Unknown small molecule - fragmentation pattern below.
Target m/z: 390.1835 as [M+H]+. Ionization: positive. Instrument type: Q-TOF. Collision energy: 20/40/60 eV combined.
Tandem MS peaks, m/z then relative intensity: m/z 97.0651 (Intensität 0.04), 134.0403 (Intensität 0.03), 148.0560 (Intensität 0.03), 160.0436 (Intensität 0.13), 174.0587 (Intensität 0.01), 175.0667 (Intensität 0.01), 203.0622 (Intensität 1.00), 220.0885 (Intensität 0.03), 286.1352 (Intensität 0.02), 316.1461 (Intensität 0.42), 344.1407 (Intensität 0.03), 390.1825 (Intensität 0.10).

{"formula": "C20H24FN3O4", "smiles": "CCOC(=O)C(NC(=O)c1cc(C)n(-c2cccc(F)c2)n1)C1CCOCC1"}
